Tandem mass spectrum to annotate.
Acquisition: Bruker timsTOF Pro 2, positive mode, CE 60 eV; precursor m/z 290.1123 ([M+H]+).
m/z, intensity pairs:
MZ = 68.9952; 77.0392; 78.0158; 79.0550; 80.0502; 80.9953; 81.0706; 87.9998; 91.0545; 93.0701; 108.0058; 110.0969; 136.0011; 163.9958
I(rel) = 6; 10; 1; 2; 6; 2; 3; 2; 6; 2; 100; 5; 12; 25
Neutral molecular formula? C12H14F3N3O2
Which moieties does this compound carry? amide; primary amine; pyrrolidine; trifluoromethyl
Which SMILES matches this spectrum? NC1CN(C(=O)c2coc(C(F)(F)F)n2)CC12CCC2
Compound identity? 6-[2-(trifluoromethyl)-1,3-oxazole-4-carbonyl]-6-azaspiro[3.4]octan-8-amine
